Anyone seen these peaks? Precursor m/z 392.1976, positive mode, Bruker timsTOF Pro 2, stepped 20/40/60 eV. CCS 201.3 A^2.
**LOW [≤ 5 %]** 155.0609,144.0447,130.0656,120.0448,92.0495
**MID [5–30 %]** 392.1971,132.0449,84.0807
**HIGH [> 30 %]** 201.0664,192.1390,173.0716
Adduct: [M+H]+
Neutral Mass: 391.1896
Precursor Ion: C23H26N3O3+
Fragments: 201.0664 C11H9N2O2+; 192.1390 C12H18NO+; 173.0716 C10H9N2O+
Diagnostic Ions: 84.0807 = tetrahydropyridinium (piperidine type)
Formula: C23H25N3O3
Rdbe: 13
Groups: amide, benzene ring, piperidine, pyrimidine
Smiles: Cc1ccc(OC2CCN(C(=O)CCc3nc4ccccc4c(=O)[nH]3)CC2)cc1
